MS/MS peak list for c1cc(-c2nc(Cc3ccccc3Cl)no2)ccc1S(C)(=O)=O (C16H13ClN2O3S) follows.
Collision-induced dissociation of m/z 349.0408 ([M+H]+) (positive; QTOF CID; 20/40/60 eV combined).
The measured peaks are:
≤ 5 %: m/z 92.0260
5–30 %: m/z 89.0387; 93.0338; 98.9999; 349.0412
> 30 %: m/z 121.0288; 125.0156; 183.0113
CCS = 181.9
